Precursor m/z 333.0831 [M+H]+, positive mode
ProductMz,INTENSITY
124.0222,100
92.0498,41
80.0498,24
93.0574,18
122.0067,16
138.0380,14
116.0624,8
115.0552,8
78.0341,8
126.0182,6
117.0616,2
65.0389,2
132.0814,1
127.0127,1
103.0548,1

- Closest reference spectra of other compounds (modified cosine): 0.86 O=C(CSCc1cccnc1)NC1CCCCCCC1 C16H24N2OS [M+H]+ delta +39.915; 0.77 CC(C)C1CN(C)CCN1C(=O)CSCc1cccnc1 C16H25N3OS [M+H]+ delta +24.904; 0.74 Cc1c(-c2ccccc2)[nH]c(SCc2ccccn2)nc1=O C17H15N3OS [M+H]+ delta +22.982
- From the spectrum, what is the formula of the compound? C17H17ClN2OS
- Predicted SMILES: O=C(CSCc1ccccn1)NC1CC1c1ccccc1Cl
- MS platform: Bruker timsTOF Pro 2
- CE: 60 eV
- CCS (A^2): 177.1
